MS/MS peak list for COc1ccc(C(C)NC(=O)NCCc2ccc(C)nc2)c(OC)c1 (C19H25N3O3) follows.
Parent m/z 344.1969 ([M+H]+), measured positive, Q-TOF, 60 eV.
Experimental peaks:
STRONG, 30-100%: [77.0388 [C6H5+], 79.0545 [C6H7+], 103.0545 [C8H7+], 105.0701 [C8H9+], 107.0735 [C7H9N+], 120.0811 [C8H10N+], 150.0684, 163.0872 [C9H11N2O+], 165.0916 [C10H13O2+]]
MEDIUM, 5-30%: [91.0543 [C7H7+], 120.0573, 135.0810 [C9H11O+]]
Ion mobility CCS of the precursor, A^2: 174.2
